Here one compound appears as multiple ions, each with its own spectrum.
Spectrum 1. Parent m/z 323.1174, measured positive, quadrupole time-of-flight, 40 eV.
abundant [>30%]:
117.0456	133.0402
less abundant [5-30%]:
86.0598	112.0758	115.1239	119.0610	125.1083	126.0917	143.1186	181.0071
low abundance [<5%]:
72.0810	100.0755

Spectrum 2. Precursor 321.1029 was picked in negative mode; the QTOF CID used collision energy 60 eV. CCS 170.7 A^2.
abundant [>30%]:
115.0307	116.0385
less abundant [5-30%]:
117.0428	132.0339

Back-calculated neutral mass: 322.1101 from 323.1174 as [M+H]+, 322.1102 from 321.1029 as [M-H]-.
1. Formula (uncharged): C14H18N4O3S
2. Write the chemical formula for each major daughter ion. from the [M+H]+ precursor, 181.0071 C7H5N2O2S+; 143.1186 C7H15N2O+; 126.0917 C7H12NO+; 117.0456 C7H5N2+; 115.1239 C6H15N2+
3. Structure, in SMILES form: CN1CCN(S(=O)(=O)c2c[nH]c3ncccc23)C(C)(C)C1=O
